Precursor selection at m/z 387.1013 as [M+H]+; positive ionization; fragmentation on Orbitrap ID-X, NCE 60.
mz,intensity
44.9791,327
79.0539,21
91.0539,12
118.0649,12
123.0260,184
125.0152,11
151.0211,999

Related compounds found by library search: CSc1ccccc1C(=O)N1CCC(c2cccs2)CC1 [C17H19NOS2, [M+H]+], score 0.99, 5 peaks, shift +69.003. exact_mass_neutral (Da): 386.0936. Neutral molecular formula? C19H18N2O5S. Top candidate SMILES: CSc1ccccc1C(=O)NCC1CN(c2ccc3c(c2)OCO3)C(=O)O1.
